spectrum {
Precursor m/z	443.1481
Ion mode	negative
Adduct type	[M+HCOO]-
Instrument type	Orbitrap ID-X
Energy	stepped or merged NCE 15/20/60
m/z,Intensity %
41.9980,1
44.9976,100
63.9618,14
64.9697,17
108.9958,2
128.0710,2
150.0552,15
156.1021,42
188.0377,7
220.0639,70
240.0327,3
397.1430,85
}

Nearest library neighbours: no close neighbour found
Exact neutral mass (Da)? 398.1512
Identify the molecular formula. C18H26N2O6S
Name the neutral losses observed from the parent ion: CH2O2 (formic acid from the adduct) to 397.1430
Top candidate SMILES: CCOC(=O)C1CCN(S(=O)(=O)CCNC(=O)c2ccc(OC)cc2)CC1
